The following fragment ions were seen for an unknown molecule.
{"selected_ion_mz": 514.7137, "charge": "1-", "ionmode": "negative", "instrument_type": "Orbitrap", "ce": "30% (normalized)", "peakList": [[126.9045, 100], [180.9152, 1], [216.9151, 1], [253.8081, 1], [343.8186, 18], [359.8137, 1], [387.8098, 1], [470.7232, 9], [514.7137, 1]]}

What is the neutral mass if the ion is [M-H]-? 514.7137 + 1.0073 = 515.7210 Da.
Elemental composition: C7H3I3O3, -1.3 ppm, RDBE 5.
Assign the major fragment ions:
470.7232 C6H2I3O-, loss of carbon dioxide (CO2)
343.8186 C6H2I2O-, loss of CIO2
126.9045 I-, loss of C7H2I2O3; iodide
Everything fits 3-Hydroxy-2,4,6-triiodobenzoic acid, C7H3I3O3, SMILES O=C(O)c1c(I)cc(I)c(O)c1I.
What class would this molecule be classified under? Benzenoids > Benzene and substituted derivatives > Benzoic acids and derivatives
